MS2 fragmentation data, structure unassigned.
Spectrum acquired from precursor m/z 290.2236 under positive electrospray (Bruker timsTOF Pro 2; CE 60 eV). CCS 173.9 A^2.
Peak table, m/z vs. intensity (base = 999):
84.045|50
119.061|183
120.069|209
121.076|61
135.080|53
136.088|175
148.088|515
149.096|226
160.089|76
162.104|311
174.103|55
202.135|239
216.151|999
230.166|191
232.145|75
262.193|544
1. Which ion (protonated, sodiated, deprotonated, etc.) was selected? [M+H]+
2. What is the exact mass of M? 289.2154
3. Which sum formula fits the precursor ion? C17H28N3O+
4. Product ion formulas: 262.193 C15H24N3O+, 216.151 C13H18N3+, 202.135 C12H16N3+, 162.104 C9H12N3+, 148.088 C8H10N3+
5. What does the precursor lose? C2H4 (ethylene) to 262.193
6. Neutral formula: C17H27N3O
7. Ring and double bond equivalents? 6
8. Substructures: alcohol; aniline nitrogen; piperidine; pyrimidine
9. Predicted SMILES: CCC1(CO)CCCN(c2cc(C)nc(C3CCC3)n2)C1
